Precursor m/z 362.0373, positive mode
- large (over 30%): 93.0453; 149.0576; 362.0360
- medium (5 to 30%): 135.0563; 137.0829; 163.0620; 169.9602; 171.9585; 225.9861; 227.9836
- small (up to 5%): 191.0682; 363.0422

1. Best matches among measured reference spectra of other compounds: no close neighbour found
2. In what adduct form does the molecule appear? [M+H]+
3. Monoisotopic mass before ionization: 361.0287
4. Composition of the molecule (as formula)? C13H12BrN7O
5. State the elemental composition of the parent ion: C13H13BrN7O+
6. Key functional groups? amide; benzene ring; aryl bromide
7. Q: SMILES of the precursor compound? O=C(CCNc1ccc2nnnn2n1)Nc1ccc(Br)cc1
8. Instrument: Bruker timsTOF Pro 2
9. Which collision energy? stepped 20/40/60 eV
10. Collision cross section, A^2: 185.4
